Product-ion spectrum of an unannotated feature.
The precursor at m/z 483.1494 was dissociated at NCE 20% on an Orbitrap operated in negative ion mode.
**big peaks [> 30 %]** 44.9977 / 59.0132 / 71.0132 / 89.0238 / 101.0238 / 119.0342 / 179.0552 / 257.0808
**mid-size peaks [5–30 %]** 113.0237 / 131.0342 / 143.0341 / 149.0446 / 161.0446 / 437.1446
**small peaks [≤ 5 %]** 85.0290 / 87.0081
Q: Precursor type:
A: [M+HCOO]-
Q: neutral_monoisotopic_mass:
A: 438.1526
Q: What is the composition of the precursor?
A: C22H27O12-
Q: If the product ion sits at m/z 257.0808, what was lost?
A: C7H14O8
Q: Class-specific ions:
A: 113.0237 = hexuronic-acid or hexose ring fragment, 59.0132 = acetate or sugar cross-ring ion
Q: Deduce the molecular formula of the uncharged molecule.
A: C21H26O10
Q: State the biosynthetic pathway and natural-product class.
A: Polyketides; Chromanes
Q: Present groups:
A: phenol; alcohol; glycoside; benzene ring
Q: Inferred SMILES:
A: c1(=O)cc(C)oc2cc3c(c(O)c12)CC(OC1OC(CO)C(O)C(O)C1O)C(C)(C)O3
Q: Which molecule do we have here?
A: sec-o-Glucosylhamaudol
